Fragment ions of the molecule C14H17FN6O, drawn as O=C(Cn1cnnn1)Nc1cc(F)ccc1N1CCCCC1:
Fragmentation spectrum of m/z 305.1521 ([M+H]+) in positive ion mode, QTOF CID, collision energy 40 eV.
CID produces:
(137.0512 84), (148.0564 41), (149.0520 64), (150.0587 67), (152.0628 32), (163.0668 50), (175.0669 57), (189.0827 43), (191.0982 100), (193.1137 48), (203.0974 32), (219.0931 43)
Ion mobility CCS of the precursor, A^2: 168.0
